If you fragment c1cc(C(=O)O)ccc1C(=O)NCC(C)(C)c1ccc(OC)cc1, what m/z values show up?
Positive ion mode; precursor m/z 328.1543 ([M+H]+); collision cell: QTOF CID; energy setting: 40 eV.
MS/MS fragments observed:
MZ        Height
-------------------
77.0395   2
79.0550   3
91.0549   7
109.0653  3
121.0289  14
121.0653  100
123.0446  2
135.0809  9
149.0238  87
163.1121  10
166.0502  7
CCS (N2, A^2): 182.7
